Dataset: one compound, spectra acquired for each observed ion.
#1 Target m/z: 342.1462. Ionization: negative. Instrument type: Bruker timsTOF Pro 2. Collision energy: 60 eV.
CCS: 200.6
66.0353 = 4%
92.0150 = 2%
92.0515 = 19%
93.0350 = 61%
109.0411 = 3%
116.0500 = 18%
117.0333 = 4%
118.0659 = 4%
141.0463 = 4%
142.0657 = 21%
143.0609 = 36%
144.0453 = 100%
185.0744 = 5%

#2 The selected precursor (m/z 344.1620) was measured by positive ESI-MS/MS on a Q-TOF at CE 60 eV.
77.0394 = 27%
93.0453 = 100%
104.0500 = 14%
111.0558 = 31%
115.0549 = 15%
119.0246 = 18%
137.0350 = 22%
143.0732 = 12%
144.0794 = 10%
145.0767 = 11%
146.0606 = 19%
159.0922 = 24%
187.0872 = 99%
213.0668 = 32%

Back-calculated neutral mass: 343.1535 from 342.1462 as [M-H]-, 343.1547 from 344.1620 as [M+H]+.
{"formula": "C18H21N3O4", "fragments": "from the [M-H]- precursor, 185.0744 C11H9N2O-, 142.0657 C10H8N-, 93.0350 C6H5O-, 66.0353 C4H4N-", "smiles": "COC1CCOCC1NC(=O)Nc1ccnc(Oc2ccccc2)c1"}
